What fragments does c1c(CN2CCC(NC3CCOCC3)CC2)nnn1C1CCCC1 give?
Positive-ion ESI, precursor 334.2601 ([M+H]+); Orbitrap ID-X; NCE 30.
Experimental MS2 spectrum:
m/z  intensity
82.0651  3
83.0603  3
84.0807  2
96.0807  3
122.0964  56
124.1121  7
129.1385  3
137.1073  10
151.1230  8
154.1225  3
165.1135  7
179.1544  7
197.1649  5
205.1701  4
233.1763  100
334.2603  34
